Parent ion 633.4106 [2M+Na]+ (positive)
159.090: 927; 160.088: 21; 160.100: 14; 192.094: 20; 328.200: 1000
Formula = C17H27N3O2
Fragments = 328.200 C17H27N3NaO2+; 159.090 C8H12N2Na+
Smiles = C(C)OC1CC(NC(=O)N(C)C(C)c2ccccn2)C1(C)C
Instrument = Bruker timsTOF Pro 2
Collision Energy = 60 eV
Ccs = 256.1
